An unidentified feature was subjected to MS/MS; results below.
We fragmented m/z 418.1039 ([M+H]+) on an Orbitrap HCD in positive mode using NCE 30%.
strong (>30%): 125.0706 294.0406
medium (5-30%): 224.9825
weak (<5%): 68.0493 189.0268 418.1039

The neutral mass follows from [M+H]+ as 418.1039 - 1.0073 = 417.0966 Da.
Taking C17H18F3N3O4S from the 113 candidates at 5 ppm (-0.9 ppm error, RDBE 9).
Working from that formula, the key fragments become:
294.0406 C11H11F3NO3S+, loss of C6H8N2O
224.9825 C7H4F3O3S+, loss of C10H15N3O
125.0706 C6H9N2O+, loss of C11H10F3NO3S
Substructure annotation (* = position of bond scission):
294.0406 *C1CCN(S(=O)(=O)c2ccc(OC(F)(F)F)cc2)C1
224.9825 *S(=O)(=O)c1ccc(OC(F)(F)F)cc1
125.0706 *Oc1nc(C)cc(C)n1
In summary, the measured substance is c1(S(=O)(=O)N2CCC(Oc3nc(C)cc(C)n3)C2)ccc(OC(F)(F)F)cc1, of composition C17H18F3N3O4S.
